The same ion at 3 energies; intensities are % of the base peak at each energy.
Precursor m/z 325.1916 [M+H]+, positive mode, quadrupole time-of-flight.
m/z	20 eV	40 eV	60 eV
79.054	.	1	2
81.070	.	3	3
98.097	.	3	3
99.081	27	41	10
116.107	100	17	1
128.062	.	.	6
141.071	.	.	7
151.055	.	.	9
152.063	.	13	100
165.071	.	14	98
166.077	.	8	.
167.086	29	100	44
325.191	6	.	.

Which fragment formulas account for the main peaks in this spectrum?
167.086 C13H11+; 165.071 C13H9+; 116.107 C6H14NO+; 99.081 C6H11O+
Chemical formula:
C20H24N2O2
What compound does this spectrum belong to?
1-(diphenylmethyl)-3-[1-(oxolan-2-yl)ethyl]urea
Molecular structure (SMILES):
CC(NC(=O)NC(c1ccccc1)c1ccccc1)C1CCCO1
